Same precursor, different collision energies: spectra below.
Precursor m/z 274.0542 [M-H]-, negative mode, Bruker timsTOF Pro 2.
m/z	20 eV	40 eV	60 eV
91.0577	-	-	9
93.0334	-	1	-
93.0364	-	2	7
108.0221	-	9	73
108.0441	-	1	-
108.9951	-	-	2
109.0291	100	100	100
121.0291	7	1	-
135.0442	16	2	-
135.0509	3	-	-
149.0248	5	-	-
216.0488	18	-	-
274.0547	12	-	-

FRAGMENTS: 216.0488 C12H10NOS-, 135.0442 C8H7O2-, 109.0291 C6H5O2-, 108.0221 C6H4O2-
FORMULA: C14H13NO3S
SMILES: O=C(NCc1cccs1)C1COc2ccccc2O1
NAME: N-[(thiophen-2-yl)methyl]-2,3-dihydro-1,4-benzodioxine-2-carboxamide
